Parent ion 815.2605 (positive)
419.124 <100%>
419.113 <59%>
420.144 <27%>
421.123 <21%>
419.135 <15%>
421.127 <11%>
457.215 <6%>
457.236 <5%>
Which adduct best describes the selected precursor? [2M+Na]+
Candidate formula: C18H24N2O6S
Which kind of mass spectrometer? Bruker timsTOF Pro 2
Which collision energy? 20 eV
Collision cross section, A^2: 282.2
